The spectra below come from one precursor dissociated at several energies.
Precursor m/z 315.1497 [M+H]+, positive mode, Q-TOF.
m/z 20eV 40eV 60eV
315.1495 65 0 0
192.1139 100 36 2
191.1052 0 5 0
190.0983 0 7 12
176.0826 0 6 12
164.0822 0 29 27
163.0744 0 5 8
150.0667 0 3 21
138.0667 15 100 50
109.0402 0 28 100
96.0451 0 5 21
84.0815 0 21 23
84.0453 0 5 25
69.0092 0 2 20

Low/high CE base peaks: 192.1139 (C10H14N3O+) / 109.0402 (C5H5N2O+).
{"formula": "C13H22N4O3S", "smiles": "c1(N2CCC(N(C)S(=O)(=O)CC)CC2)nc(C)cc(=O)[nH]1"}
